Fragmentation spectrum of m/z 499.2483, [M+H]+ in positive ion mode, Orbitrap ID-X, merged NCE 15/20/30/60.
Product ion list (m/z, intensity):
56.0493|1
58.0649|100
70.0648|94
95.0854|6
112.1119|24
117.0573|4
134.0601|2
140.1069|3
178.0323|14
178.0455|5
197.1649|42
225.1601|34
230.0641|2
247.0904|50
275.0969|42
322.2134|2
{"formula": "C25H34N6O3S", "smiles": "CNC(C)C(=O)NC(C(=O)N1CCCC1C(=O)Nc1snnc1-c1ccccc1)C1CCCCC1"}
